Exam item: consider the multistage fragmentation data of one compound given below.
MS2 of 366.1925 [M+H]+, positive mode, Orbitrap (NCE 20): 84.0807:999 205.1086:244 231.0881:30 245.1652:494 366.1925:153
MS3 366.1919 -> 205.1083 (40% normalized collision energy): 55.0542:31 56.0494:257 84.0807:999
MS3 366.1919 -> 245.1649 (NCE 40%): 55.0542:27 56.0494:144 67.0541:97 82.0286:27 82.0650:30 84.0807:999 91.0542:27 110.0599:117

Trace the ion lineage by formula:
C20H24N5O2+ -(C10H11NO)-> C10H13N4O+
C20H24N5O2+ -(C5H3N3O)-> C15H21N2O+
Which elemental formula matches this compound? C20H23N5O2. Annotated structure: N#Cc1nccnc1OC1CCCN(C(=O)NCCCc2ccccc2)C1.
